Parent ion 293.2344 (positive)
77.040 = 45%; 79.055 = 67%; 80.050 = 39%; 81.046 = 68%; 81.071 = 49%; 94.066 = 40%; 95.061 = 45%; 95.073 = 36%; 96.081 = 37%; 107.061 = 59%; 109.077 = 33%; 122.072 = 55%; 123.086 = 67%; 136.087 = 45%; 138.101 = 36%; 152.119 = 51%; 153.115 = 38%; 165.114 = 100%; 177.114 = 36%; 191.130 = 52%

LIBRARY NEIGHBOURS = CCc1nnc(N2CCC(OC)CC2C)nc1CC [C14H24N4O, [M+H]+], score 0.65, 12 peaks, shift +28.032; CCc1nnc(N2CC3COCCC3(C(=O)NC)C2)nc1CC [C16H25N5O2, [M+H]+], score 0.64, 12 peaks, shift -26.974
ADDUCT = [M+H]+
FORMULA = C16H28N4O
GROUPS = alcohol, piperidine
SMILES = n1c(N2CCCC(CO)(C(C)C)C2)nnc(CC)c1CC
INSTRUMENT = Bruker timsTOF Pro 2
COLLISION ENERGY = 60 eV
CCS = 173.0
